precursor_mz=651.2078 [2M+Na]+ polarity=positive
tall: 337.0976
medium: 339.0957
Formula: C17H18N2O2S
Instrument: Bruker timsTOF Pro 2
Collision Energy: 40 eV
Ccs: 241.8
